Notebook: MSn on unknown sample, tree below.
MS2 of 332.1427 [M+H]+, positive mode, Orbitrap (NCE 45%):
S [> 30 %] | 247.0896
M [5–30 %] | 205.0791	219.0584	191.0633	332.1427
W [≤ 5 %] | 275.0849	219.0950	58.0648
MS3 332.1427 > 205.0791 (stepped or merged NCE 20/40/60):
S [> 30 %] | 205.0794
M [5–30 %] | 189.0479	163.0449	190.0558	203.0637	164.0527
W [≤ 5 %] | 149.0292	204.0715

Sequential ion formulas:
C17H22N3O2S+ -(C6H9NO2)-> C11H13N2S+
Composition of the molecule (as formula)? C17H21N3O2S. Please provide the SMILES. CCc1cccc2sc(N3CCOC(C(=O)NC4CC4)C3)nc12.
